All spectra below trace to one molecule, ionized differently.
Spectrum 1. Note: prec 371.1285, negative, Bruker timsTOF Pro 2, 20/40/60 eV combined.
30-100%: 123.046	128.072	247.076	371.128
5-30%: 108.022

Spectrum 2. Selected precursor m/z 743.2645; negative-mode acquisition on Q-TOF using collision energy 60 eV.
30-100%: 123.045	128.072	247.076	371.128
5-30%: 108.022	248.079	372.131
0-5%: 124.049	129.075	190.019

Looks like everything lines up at 372.1358 from 371.1285 as [M-H]-, 372.1359 from 743.2645 as [2M-H]- neutral.
formula	C16H24N2O6S
fragments	from the [M-H]- precursor, 247.076 C9H15N2O4S-, 128.072 C6H10NO2-, 123.046 C7H7O2-, 108.022 C6H4O2-
smiles	COc1cccc(OC(C)CNS(=O)(=O)N2CCC(C(=O)O)CC2)c1
name	1-{[2-(3-methoxyphenoxy)propyl]sulfamoyl}piperidine-4-carboxylic acid
